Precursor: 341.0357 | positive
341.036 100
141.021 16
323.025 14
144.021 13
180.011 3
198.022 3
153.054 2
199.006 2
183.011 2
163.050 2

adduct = [M+H]+
neutral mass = 340.0285
formula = C14H13ClN2O4S
precursor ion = C14H14ClN2O4S+
rdbe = 9
smiles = Cc1cc(S(=O)(=O)NCc2cc(Cl)ccn2)ccc1C(=O)O
name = 4-{[(4-chloropyridin-2-yl)methyl]sulfamoyl}-2-methylbenzoic acid
instrument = Orbitrap ID-X
collision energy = 20% (normalized)
